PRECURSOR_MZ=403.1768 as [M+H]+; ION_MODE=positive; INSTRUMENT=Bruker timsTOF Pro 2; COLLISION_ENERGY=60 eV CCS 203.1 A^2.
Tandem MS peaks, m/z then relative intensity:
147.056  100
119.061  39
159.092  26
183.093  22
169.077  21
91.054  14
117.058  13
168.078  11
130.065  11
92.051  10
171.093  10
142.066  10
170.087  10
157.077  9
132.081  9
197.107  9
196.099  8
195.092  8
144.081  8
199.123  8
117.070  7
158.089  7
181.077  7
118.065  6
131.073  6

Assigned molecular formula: C23H22N4O3. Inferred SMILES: Cc1ccccc1-n1nccc1C1OCCC1C(=O)Nc1ccc2c(c1)CC(=O)N2.
